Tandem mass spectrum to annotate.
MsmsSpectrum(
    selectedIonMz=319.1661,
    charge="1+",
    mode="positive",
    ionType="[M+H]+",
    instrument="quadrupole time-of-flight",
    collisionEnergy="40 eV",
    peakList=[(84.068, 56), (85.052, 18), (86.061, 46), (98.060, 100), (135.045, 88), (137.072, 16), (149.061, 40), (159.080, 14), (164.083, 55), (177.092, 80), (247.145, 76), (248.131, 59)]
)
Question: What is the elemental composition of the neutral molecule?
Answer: C17H22N2O4
Question: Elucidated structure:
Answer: C1(C)(C)Cc2cccc(OCC(=O)N3CCNC(=O)CC3)c2O1
